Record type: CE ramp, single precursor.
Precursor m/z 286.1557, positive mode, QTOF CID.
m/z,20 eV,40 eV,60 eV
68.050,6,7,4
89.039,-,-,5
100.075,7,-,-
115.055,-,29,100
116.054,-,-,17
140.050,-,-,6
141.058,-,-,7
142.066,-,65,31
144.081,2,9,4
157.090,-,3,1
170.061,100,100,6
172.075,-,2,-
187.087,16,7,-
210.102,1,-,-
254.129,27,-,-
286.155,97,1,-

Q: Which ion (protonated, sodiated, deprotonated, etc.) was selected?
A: [M+H]+
Q: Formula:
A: C16H19N3O2
Q: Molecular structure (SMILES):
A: COC1CNCC1NC(=O)c1ccc2nc(C)ccc2c1
